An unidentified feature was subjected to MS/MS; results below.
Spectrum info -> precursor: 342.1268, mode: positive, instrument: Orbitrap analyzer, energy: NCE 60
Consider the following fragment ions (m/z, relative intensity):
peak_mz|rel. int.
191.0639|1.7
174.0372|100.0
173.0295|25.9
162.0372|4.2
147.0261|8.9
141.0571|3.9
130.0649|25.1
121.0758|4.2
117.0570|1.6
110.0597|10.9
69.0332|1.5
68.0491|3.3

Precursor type [M+H]+; M(neutral) = 342.1268 - 1.0073 = 341.1195 Da.
Formula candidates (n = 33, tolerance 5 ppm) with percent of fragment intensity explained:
C10H15N9O5 -0.3 ppm, 100%
C18H19N3O2S -0.8 ppm, 100%
C11H16FN9OS +3.7 ppm, 100%
C15H20FN3O3S -4.2 ppm, 100%
While C18H19N3O2S and C10H15N9O5 explain an equal share of the peaks, the assignment goes to C18H19N3O2S (-0.8 ppm, RDBE 11).
Assigned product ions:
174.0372 C10H8NS+, loss of C8H12N2O2
173.0295 C10H7NS+, loss of C8H13N2O2
162.0372 C9H8NS+, loss of C9H12N2O2
121.0758 C7H9N2+, loss of C11H11NO2S
110.0597 C6H8NO+, loss of C12H12N2OS
Pieces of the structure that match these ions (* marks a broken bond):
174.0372 *Cc1cccnc1-c1cccs1
173.0295 *Cc1cccnc1-c1cccs1
162.0372 *c1cccnc1-c1cccs1
110.0597 *Cc1c(C)noc1C
Match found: C18H19N3O2S / Cc1noc(C)c1CCC(=O)NCc1cccnc1-c1cccs1
